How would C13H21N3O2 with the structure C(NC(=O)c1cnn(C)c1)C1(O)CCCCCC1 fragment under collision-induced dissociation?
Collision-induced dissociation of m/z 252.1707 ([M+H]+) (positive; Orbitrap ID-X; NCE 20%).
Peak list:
	234.160 | 63 <C13H20N3O+>
	138.066 | 7 <C6H8N3O+>
	126.066 | 11 <C5H8N3O+>
	109.101 | 5 <C8H13+>
	109.039 | 100 <C5H5N2O+>
